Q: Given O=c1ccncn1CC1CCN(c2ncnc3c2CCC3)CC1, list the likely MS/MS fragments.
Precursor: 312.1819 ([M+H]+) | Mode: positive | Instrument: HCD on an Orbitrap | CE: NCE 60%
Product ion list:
69.0696 = 8 C5H9+
79.0540 = 5 C6H7+
81.0697 = 9 C6H9+
92.0493 = 5
107.0602 = 4 C6H7N2+
119.0602 = 8 C7H7N2+
121.0760 = 5 C7H9N2+
123.0235 = 11
136.0867 = 11 C7H10N3+
148.0867 = 100 C8H10N3+
162.1025 = 39 C9H12N3+
174.1026 = 6 C10H12N3+
187.1229 = 4 C12H15N2+
188.1181 = 15 C11H14N3+
216.1496 = 79 C13H18N3+
